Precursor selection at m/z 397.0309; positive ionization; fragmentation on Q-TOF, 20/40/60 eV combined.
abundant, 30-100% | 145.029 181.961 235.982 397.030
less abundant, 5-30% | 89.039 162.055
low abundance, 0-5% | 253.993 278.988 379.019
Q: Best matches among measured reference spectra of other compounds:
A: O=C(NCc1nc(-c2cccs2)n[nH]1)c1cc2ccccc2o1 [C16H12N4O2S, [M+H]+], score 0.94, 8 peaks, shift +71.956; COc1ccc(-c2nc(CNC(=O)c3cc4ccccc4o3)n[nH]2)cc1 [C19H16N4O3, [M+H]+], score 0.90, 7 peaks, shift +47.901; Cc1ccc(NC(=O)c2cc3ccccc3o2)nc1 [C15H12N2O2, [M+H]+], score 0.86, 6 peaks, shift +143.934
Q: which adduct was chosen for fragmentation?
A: [M+H]+
Q: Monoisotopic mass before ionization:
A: 396.0222
Q: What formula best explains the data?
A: C18H13BrN4O2
Q: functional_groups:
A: amide, benzene ring, furan, aryl bromide
Q: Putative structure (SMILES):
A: O=C(NCc1nc(-c2ccc(Br)cc2)n[nH]1)c1cc2ccccc2o1
Q: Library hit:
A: N-{[3-(4-bromophenyl)-1H-1,2,4-triazol-5-yl]methyl}-1-benzofuran-2-carboxamide
